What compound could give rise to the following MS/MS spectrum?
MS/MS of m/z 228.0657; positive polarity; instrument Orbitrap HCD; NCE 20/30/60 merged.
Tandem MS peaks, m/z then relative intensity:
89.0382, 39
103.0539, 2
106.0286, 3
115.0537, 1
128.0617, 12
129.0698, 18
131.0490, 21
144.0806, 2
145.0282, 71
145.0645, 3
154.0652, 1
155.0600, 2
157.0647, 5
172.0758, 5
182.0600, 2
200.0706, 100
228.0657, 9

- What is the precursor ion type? [M+H-H2O]+
- what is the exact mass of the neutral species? 245.0688
- Molecular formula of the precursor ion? C13H10NO3+
- Fragment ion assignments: 200.0706 C12H10NO2+; 172.0758 C11H10NO+; 145.0282 C9H5O2+; 89.0382 C7H5+
- Calculated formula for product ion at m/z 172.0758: C11H10NO+
- What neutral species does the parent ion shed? CO (carbon monoxide) to 200.0706
- Formula: C13H11NO4
- Count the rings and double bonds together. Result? 9
- Functional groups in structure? carboxylic acid; amide; benzene ring; furan
- Connectivity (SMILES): O=C(NC1(C(=O)O)CC1)c1cc2ccccc2o1
